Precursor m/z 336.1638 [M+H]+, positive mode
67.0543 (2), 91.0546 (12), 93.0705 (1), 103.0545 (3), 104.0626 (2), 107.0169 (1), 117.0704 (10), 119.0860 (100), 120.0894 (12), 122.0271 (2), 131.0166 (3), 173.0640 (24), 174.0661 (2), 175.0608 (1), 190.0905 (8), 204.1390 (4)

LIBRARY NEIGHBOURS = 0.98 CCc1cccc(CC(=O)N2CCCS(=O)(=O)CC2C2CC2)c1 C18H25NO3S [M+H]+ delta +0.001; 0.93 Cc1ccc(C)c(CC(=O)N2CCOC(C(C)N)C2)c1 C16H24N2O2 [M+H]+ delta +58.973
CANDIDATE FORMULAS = C13H20F3N5O2 (-1.2 ppm), C12H24F3NO6 (+2.8 ppm), C18H25NO3S (+3.0 ppm), C13H26ClN5OS (+5.6 ppm), C10H24ClF2N5O3 (+8.8 ppm); 34 CHNOPSFCl formulas within 10 ppm
FORMULA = C18H25NO3S
FRAGMENTS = 204.1390 C13H18NO+, 190.0905 C8H16NO2S+, 173.0640 C8H13O2S+, 119.0860 C9H11+, 117.0704 C9H9+, 91.0546 C7H7+
SMILES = CCc1ccccc1CC(=O)N1CCCS(=O)(=O)CC1C1CC1
NAME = 3-cyclopropyl-4-[2-(2-ethylphenyl)acetyl]-1lambda6,4-thiazepane-1,1-dione
INSTRUMENT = Bruker timsTOF Pro 2
COLLISION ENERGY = 40 eV
CCS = 176.9
